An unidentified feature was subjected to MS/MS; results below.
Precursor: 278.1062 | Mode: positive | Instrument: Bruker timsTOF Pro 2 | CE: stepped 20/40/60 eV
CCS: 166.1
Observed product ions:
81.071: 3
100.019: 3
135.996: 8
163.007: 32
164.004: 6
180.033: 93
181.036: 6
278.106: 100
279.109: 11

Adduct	[M+H]+
Formula	C14H16ClN3O
Smiles	C1(Nc2ncnc3cc(Cl)ccc23)CCC(O)CC1
